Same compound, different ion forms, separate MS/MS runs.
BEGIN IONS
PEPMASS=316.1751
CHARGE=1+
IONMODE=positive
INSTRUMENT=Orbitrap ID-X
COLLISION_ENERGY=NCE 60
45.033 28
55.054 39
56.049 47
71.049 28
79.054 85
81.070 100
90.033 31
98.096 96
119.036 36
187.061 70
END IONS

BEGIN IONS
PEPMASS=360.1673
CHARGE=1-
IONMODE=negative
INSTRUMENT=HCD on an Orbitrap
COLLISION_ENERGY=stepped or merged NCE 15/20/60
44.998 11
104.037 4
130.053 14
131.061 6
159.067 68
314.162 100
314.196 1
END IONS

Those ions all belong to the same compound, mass 315.1678 from 316.1751 as [M+H]+, 315.1691 from 360.1673 as [M+HCOO]-.
1. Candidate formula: C16H21N5O2
2. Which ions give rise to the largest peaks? from the [M+H]+ precursor, 187.061 C9H7N4O+; 98.096 C6H12N+; 81.070 C6H9+; 79.054 C6H7+; 55.054 C4H7+
3. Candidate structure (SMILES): COCCC1(CNC(=O)Nc2cccc(-n3ccnn3)c2)CC1
